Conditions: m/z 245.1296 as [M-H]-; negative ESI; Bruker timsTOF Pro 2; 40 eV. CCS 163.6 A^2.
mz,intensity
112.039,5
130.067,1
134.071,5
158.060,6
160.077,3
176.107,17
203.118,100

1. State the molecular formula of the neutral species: C14H18N2O2
2. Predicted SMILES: CC(=O)NC(C)C(=O)NC1CC1c1ccccc1
